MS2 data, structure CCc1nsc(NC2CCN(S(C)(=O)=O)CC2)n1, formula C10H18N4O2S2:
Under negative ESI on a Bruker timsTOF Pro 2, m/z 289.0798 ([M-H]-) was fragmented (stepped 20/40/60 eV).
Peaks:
strong (>30%): 124.0884 202.0657 211.1025 [C9H15N4S-] 289.0806 [C10H17N4O2S2-]
medium (5-30%): 78.9858 [CH3O2S-]
CCS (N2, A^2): 168.5
